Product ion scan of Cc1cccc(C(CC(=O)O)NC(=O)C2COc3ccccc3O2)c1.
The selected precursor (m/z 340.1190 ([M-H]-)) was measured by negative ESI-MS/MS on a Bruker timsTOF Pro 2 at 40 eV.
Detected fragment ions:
107.037;3
108.045;83
109.029;100 C6H5O2-
117.070;30 C9H9-
118.030;42 C7H4NO-
134.025;28 C7H4NO2-
135.045;19 C8H7O2-
150.056;5 C8H8NO2-
178.050;9 C9H8NO3-
178.087;21 C10H12NO2-
Collision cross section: 191.8
